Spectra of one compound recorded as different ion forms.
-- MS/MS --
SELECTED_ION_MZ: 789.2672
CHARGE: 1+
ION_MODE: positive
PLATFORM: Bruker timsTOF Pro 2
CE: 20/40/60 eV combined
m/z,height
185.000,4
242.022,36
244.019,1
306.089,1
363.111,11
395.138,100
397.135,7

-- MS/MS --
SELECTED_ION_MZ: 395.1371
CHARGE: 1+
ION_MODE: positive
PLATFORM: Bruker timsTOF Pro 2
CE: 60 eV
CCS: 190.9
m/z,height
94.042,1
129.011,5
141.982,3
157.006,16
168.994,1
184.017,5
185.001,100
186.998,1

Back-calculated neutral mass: 394.1300 from 789.2672 as [2M+H]+, 394.1298 from 395.1371 as [M+H]+.
1. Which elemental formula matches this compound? C19H23ClN2O5
2. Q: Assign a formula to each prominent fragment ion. from the [M+H]+ precursor, 185.001 C8H6ClO3+, 184.017 C8H7ClNO2+, 157.006 C7H6ClO2+, 129.011 C6H6ClO+
3. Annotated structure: COc1cc(C(=O)N2CC3CC4CC3C2C4OC)cc(Cl)c1OCC(N)=O
